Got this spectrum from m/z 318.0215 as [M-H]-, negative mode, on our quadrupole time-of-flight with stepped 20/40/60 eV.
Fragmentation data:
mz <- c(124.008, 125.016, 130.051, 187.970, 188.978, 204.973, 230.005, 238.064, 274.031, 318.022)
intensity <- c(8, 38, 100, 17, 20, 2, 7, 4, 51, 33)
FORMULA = C12H14ClNO5S
SMILES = O=C(O)C1COCCN1S(=O)(=O)Cc1ccccc1Cl
